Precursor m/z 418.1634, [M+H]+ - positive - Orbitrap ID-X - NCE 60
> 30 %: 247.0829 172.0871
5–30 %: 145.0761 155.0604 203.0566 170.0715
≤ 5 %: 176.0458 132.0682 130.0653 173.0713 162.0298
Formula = C21H19N7O3
Smiles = Nc1ccc(-c2cccc(C(=O)Nc3cnc4nc(N5CCOCC5)oc4c3)n2)cn1
